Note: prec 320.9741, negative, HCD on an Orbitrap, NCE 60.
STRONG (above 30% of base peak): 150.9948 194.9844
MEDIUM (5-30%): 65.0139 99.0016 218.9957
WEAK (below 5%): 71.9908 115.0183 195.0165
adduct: [M-H]-
neutral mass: 321.9815
candidate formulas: C13H7ClN2O4S (-0.4 ppm), C8H4F2N4O6S (-1.8 ppm), C9H10Cl2F2O6 (-2.7 ppm), C7H10F3N2O3PS2 (-2.7 ppm), C8H7ClF4N2O3S (+3.6 ppm); 45 CHNOPSFCl formulas within 5 ppm
formula: C13H7ClN2O4S
smiles: O=C(Nc1nccs1)c1c(O)c2cc(Cl)ccc2oc1=O
